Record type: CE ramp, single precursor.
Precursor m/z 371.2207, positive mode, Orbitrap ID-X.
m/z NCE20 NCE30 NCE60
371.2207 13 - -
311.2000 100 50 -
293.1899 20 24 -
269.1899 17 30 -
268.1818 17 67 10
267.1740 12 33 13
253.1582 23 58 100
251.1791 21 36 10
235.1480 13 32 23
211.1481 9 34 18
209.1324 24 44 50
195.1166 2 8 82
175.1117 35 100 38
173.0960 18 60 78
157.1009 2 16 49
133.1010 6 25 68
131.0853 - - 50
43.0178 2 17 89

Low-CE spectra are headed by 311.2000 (C21H27O2+); high-CE spectra are headed by 253.1582 (C18H21O+).
{"adduct": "[M+H]+", "formula": "C23H30O4", "smiles": "CC(=O)OC1(C(C)=O)CCC2C3C=C(C)C4=CC(=O)CCC4C3CCC21C", "name": "Nomegestrol acetate"}
